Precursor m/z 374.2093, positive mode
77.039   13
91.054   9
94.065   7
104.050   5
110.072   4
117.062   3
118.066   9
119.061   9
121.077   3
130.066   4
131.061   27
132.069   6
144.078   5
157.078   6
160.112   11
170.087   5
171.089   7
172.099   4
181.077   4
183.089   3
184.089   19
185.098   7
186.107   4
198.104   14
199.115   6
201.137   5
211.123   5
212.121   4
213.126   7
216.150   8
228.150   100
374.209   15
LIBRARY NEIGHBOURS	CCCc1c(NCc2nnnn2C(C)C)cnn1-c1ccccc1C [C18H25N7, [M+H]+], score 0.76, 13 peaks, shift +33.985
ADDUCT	[M+H]+
CANDIDATE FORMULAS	C21H23N7 (+1.4 ppm), C20H28ClN5 (-3.5 ppm), C17H29ClFN5O (-6.5 ppm), C14H28N7O3P (+7.8 ppm), C21H28FN3S (+8.6 ppm); 54 CHNOPSFCl formulas within 10 ppm
FORMULA	C21H23N7
DIAGNOSTIC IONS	77.039 = phenyl
SMILES	CCCc1c(NCc2nnnn2-c2ccccc2)cnn1-c1ccccc1C
INSTRUMENT	Bruker timsTOF Pro 2
COLLISION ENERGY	stepped 20/40/60 eV
CCS	194.0
